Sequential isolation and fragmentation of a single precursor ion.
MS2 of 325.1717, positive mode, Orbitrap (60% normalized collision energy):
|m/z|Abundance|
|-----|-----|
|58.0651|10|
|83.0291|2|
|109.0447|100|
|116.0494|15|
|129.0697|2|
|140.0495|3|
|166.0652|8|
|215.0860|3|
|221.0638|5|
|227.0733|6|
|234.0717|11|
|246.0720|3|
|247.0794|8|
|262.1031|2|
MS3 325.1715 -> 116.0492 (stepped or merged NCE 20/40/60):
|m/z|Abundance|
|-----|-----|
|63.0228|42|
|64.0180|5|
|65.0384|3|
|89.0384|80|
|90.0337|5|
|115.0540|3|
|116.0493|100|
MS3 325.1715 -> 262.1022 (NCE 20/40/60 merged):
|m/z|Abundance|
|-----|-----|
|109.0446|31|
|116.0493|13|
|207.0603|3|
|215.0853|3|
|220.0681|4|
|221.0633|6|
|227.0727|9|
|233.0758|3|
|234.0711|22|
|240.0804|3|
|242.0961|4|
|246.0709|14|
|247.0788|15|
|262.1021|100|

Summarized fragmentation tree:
C20H22FN2O+ -(C12H16FNO)-> C8H6N+
C20H22FN2O+ -(C2H9NO)-> C18H13FN+
adduct	[M+H]+
formula	C20H21FN2O
class	Phenylbutylamines
name	Escitalopram
smiles	CN(C)CCCC1(c2ccc(F)cc2)OCc2cc(C#N)ccc21
